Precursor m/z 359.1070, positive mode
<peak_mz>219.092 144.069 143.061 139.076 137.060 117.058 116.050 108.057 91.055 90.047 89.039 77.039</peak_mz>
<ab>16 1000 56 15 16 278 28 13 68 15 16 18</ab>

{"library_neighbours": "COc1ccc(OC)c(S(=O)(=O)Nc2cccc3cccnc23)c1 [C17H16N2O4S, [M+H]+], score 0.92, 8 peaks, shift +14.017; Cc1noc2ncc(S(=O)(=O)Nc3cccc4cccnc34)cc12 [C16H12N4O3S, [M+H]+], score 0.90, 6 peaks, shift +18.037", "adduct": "[M+H]+", "formula": "C18H18N2O4S", "fragments": "144.069 C9H8N2+; 143.061 C9H7N2+; 91.055 C7H7+", "smiles": "COc1cc(S(=O)(=O)Nc2cccc3cccnc23)c(OC)cc1C", "name": "2,5-dimethoxy-4-methyl-N-(quinolin-8-yl)benzene-1-sulfonamide", "instrument": "Bruker timsTOF Pro 2", "collision_energy": "60 eV", "ccs": "179.2"}
